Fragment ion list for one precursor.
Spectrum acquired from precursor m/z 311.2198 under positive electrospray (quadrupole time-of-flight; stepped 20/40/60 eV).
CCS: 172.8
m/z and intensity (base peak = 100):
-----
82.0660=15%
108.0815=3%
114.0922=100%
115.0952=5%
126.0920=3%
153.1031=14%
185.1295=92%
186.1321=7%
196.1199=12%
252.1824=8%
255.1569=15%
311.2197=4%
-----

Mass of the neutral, [M+H]+ basis: 311.2198 - 1.0073 = 310.2125 Da
A 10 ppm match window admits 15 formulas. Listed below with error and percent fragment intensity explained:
C14H26N6O2 +2.6 ppm, 96%
C12H31N4O3P -2.8 ppm, 49%
C9H27ClN10 +5.3 ppm, 49%
Peak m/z 185.1295 is consistent with C9H17N2O2+, a subformula of C14H26N6O2 but not of C9H27ClN10.
Looks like C14H26N6O2 is the answer: fragments fit, +2.6 ppm, RDBE 5.
Peak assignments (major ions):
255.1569 C10H19N6O2+, loss of butene (C4H8)
252.1824 C12H22N5O+, loss of C2H5NO
196.1199 C8H14N5O+, loss of C6H13NO
185.1295 C9H17N2O2+, loss of C5H10N4
153.1031 C8H13N2O+, loss of C6H14N4O
126.0920 C7H12NO+, loss of C7H15N5O
114.0922 C6H12NO+, loss of C8H15N5O
108.0815 C7H10N+, loss of C7H17N5O2
82.0660 C5H8N+, loss of C9H19N5O2
Pieces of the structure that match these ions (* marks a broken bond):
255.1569 *n1nnnc1CN1CCCC1(COC)C(=O)NC
252.1824 *C1(COC)CCCN1Cc1nnnn1C(C)(C)C
196.1199 *n1nnnc1CN1CCCC1(*)COC
185.1295 *CN1CCCC1(COC)C(=O)NC
The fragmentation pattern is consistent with CNC(=O)C1(COC)CCCN1Cc1nnnn1C(C)(C)C, formula C14H26N6O2.
